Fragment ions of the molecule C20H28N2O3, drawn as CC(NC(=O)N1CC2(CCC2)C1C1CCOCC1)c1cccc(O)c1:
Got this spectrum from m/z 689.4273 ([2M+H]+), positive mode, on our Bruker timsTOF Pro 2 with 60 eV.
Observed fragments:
182.153 32 C11H20NO+
147.117 46 C11H15+
121.102 38 C9H13+
121.067 100 C8H9O+
103.054 6 C8H7+
81.071 49 C6H9+
